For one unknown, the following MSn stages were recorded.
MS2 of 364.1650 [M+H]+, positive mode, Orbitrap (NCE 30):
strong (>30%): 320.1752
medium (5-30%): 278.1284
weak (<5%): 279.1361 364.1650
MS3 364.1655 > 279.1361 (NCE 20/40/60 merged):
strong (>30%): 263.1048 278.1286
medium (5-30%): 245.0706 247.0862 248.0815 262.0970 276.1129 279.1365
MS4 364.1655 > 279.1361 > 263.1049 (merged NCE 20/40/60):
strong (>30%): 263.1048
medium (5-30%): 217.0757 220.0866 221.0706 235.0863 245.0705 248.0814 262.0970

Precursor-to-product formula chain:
C21H22N3O3+ -(C4H5O2)-> C17H17N3O+ -(CH4)-> C16H13N3O+
What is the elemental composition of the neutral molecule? C21H21N3O3. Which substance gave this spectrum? Ozenoxacin. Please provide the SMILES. CNc1ncc(-c2ccc3c(=O)c(C(=O)O)cn(C4CC4)c3c2C)cc1C.
